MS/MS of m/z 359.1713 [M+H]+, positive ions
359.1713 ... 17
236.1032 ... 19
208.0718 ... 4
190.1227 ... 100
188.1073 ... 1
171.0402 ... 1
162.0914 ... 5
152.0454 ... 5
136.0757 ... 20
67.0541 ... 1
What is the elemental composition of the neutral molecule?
C18H22N4O4
Formula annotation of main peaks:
236.1032 C11H14N3O3+, 208.0718 C9H10N3O3+, 190.1227 C12H16NO+, 162.0914 C10H12NO+, 152.0454 C6H6N3O2+, 136.0757 C8H10NO+
Does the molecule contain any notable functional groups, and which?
amide; methoxy; aniline nitrogen; benzene ring; piperidine; pyrimidine
Tentative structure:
n1(C)cc(C(=O)NC2CCN(c3ccccc3OC)CC2)c(=O)[nH]c1=O
Which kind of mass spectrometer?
Orbitrap ID-X
Energy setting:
NCE 30
